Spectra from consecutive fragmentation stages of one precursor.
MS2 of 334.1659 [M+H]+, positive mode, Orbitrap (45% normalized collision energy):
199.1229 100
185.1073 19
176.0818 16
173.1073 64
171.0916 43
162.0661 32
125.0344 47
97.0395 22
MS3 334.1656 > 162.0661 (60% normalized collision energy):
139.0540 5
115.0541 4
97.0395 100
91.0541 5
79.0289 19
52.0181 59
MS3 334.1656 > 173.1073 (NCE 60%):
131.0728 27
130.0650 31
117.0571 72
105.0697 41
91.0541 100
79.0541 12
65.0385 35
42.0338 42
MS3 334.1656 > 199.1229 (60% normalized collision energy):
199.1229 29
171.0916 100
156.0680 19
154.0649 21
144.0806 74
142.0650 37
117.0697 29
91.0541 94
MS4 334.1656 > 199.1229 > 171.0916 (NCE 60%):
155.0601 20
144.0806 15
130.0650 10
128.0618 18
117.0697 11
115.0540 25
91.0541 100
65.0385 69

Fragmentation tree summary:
C19H20N5O+ -(C11H12N2)-> C8H8N3O+
C19H20N5O+ -(C8H7N3O)-> C11H13N2+
C19H20N5O+ -(C6H5N3O)-> C13H15N2+ -(C2H4)-> C11H11N2+
1. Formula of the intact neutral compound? C19H19N5O
2. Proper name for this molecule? 2-[2-(4-METHYLPHENYL)-4H,5H,6H,7H,8H-PYRAZOLO[1,5-A][1,4]DIAZEPINE-5-CARBONYL]PYRAZINE
3. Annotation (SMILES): Cc1ccc(-c2cc3n(n2)CCCN(C(=O)c2cnccn2)C3)cc1
